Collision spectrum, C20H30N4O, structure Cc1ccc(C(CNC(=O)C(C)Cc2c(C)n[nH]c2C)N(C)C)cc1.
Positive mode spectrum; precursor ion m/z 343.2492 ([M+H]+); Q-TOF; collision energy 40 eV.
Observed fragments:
strong (>30%): 109.0764 [C6H9N2+]
medium (5-30%): 165.1024 [C9H13N2O+] 134.0969 [C9H12N+] 137.1073 [C8H13N2+]
CCS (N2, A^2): 184.8
